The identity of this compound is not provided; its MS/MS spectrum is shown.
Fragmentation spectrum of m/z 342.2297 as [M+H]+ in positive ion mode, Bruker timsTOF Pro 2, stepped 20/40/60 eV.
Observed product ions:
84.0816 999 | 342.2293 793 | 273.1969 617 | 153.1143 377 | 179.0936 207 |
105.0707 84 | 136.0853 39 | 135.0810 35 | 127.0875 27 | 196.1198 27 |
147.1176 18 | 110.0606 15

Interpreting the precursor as [M+H]+ gives M = 342.2297 - 1.0073, i.e. 341.2224 Da.
Mass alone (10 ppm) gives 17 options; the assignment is C19H27N5O, error +2.5 ppm, RDBE 9.
Annotated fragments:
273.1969 C17H25N2O+, loss of C2H3N3
179.0936 C8H11N4O+, loss of C11H17N
153.1143 C7H13N4+, loss of C12H15NO
84.0816 C5H10N+, loss of C14H18N4O; tetrahydropyridinium (piperidine type)
Best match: N-[2-methyl-2-(4-methylphenyl)propyl]-3-(1H-1,2,4-triazol-1-yl)piperidine-1-carboxamide (C19H27N5O), SMILES Cc1ccc(C(C)(C)CNC(=O)N2CCCC(n3cncn3)C2)cc1
